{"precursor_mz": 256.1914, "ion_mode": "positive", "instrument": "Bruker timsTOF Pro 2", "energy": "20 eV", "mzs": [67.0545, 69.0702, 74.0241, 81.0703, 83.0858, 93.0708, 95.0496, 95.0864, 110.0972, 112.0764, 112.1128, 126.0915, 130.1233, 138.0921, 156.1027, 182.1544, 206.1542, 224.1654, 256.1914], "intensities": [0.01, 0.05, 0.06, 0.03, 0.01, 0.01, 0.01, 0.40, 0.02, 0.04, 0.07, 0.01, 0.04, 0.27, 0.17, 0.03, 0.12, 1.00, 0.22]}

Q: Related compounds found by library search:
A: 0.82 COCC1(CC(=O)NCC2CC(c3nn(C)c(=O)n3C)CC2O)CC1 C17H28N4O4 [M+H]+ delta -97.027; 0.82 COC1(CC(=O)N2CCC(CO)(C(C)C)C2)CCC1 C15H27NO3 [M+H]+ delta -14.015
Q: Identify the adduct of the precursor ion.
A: [M+H]+
Q: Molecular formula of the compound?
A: C14H25NO3
Q: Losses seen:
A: CH4O (methanol) to 224.1654
Q: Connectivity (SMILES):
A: C(NC(=O)CC1(OC)CCC1)C1(CO)CCCC1
Q: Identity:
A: N-{[1-(hydroxymethyl)cyclopentyl]methyl}-2-(1-methoxycyclobutyl)acetamide
